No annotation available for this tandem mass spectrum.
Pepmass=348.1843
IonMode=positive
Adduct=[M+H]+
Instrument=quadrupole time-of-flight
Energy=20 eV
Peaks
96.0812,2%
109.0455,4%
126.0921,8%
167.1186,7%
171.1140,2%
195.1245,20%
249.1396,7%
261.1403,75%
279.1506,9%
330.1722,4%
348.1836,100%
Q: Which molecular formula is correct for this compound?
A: C17H22FN5O2
Q: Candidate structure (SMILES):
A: O=C(CN1CCCC(O)(Cn2ccnn2)C1)NCc1ccc(F)cc1
Q: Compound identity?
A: N-[(4-fluorophenyl)methyl]-2-{3-hydroxy-3-[(1H-1,2,3-triazol-1-yl)methyl]piperidin-1-yl}acetamide
